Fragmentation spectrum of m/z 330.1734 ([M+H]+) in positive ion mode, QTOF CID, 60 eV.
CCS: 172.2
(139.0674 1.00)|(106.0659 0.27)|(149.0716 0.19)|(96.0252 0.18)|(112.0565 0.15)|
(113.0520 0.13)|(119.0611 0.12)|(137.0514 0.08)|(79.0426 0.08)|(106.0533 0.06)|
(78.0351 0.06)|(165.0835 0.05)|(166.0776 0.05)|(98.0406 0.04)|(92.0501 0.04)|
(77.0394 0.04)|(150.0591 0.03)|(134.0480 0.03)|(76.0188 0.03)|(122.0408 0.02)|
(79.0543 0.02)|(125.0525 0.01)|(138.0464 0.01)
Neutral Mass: 329.1652
Formula: C17H20FN5O
Name: 4-(3-fluoropyridin-2-yl)-N-[1-(pyridin-3-yl)ethyl]piperazine-1-carboxamide
Smiles: c1ccnc(N2CCN(C(=O)NC(C)c3cccnc3)CC2)c1F
